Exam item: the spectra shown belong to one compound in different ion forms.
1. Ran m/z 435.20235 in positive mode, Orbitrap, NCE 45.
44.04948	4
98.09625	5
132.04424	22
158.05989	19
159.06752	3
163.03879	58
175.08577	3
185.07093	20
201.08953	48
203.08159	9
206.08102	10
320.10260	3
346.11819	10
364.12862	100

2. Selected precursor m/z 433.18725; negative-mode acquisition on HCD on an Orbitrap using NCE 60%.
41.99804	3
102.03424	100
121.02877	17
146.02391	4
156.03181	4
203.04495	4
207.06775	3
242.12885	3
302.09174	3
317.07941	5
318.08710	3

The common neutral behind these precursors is 434.1951 from 435.20235 as [M+H]+; 434.1945 from 433.18725 as [M-H]-.
What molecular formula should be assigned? C24H26N4O4. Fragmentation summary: from the [M+H]+ precursor, 364.12862 C20H18N3O4+, 201.08953 C11H11N3O+, 185.07093 C11H9N2O+, 163.03879 C9H7O3+, 132.04424 C8H6NO+. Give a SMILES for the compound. COC(=O)c1ccc(C(=O)NCc2nn(CCN3CCCC3)c(=O)c3ccccc23)cc1.
